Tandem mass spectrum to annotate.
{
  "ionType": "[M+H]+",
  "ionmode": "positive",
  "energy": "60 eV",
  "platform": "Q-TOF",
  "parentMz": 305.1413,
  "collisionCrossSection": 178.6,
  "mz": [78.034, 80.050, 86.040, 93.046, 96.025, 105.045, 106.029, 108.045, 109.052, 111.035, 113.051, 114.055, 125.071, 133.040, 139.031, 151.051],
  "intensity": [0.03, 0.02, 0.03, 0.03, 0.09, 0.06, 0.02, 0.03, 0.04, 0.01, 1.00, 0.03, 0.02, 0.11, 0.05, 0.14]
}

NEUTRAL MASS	304.1336
PRECURSOR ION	C15H18FN4O2+
FRAGMENTS	151.051 C7H7N2O2+; 133.040 C7H5N2O+; 113.051 C5H6FN2+; 105.045 C6H5N2+; 96.025 C5H3FN+
FORMULA	C15H17FN4O2
RDBE	9
GROUPS	urea, pyridine, aryl fluoride
NAME	1-(3-fluoropyridin-4-yl)-3-{[6-(propan-2-yloxy)pyridin-3-yl]methyl}urea
SMILES	CC(C)Oc1ccc(CNC(=O)Nc2ccncc2F)cn1
